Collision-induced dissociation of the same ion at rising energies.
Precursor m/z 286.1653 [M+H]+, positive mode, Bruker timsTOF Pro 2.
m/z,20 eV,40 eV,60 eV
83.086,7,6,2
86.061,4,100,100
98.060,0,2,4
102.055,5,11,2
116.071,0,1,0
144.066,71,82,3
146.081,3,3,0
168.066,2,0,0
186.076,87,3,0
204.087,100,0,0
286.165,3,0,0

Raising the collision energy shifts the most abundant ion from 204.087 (C8H14NO5+) to 86.061 (C4H8NO+).
{"formula": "C14H23NO5", "smiles": "O=C(O)CC1COCCN1C(=O)COC1CCCCC1"}
